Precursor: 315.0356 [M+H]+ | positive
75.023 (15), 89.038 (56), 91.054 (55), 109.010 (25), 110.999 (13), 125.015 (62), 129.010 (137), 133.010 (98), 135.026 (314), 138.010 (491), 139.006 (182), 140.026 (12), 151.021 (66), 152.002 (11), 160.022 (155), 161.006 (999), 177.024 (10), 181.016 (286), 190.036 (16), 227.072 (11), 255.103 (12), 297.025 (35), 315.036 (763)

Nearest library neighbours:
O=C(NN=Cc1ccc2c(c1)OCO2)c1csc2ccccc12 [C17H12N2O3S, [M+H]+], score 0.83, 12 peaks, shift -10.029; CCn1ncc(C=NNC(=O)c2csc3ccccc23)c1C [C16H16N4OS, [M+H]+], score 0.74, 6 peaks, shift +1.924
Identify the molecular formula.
C16H11ClN2OS
Product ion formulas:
181.016 C8H6ClN2O+, 161.006 C9H5OS+, 160.022 C9H6NS+, 138.010 C7H5ClN+, 135.026 C8H7S+
Diagnostic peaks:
125.015 = chlorobenzyl, 91.054 = benzyl/tropylium
Connectivity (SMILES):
O=C(NN=Cc1cccc(Cl)c1)c1csc2ccccc12
Instrument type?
Orbitrap ID-X
CE:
NCE 20/30/60 merged
